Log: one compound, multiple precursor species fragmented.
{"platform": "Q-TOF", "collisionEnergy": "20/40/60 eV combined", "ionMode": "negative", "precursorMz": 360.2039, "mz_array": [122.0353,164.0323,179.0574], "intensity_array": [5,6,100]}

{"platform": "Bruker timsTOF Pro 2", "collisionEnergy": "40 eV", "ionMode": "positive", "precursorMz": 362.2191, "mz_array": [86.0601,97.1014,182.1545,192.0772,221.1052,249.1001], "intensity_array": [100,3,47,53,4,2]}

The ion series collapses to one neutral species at 361.2112 from 360.2039 as [M-H]-; 361.2118 from 362.2191 as [M+H]+.
Q: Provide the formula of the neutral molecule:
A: C18H27N5O3
Q: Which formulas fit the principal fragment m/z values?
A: from the [M+H]+ precursor, 221.1052 C10H13N4O2+, 192.0772 C9H10N3O2+, 182.1545 C11H20NO+, 97.1014 C7H13+, 86.0601 C4H8NO+
Q: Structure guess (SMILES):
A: Cn1c(=O)c2c(ncn2CCCC(=O)NC2CCCCCC2)n(C)c1=O
Q: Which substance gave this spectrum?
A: N-cycloheptyl-4-(1,3-dimethyl-2,6-dioxo-2,3,6,7-tetrahydro-1H-purin-7-yl)butanamide
